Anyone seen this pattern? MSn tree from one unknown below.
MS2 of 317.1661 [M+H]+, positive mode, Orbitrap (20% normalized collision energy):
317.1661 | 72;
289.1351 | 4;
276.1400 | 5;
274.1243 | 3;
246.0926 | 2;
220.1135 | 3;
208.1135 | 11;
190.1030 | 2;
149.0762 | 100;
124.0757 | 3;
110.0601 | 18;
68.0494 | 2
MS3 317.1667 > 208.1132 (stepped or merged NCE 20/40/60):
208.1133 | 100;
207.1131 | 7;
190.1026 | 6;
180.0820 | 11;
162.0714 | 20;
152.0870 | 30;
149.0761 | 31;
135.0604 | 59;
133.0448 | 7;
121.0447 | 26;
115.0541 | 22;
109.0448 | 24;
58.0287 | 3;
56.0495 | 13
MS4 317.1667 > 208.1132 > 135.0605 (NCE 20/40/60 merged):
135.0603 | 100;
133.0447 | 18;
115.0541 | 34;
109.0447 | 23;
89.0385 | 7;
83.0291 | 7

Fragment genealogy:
C18H22FN2O2+ -(C6H7NO)-> C12H15FNO+ -(C3H7NO)-> C9H8F+
1. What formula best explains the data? C18H21FN2O2
2. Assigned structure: Cc1noc(C)c1CN(C)C(=O)C1(c2cccc(F)c2)CCC1
